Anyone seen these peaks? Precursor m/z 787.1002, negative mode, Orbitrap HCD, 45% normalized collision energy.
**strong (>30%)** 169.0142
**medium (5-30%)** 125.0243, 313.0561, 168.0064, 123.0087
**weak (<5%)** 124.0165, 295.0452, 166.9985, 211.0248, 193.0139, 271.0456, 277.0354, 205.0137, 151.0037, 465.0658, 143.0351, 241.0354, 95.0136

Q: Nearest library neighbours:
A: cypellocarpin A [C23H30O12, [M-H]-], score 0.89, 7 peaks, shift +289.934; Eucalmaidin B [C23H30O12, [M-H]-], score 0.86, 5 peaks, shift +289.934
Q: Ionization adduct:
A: [M-H]-
Q: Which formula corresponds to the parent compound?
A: C34H28O22
Q: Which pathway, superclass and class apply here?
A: Shikimates and Phenylpropanoids / Phenolic acids (C6-C1)
Q: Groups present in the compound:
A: ester, phenol, alcohol, benzene ring
Q: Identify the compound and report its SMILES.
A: O=C(OCC1OC(OC(=O)c2cc(O)c(O)c(O)c2)C(O)C(OC(=O)c2cc(O)c(O)c(O)c2)C1OC(=O)c1cc(O)c(O)c(O)c1)c1cc(O)c(O)c(O)c1
Q: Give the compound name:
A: 1,3,4,6-Tetragalloylglucose
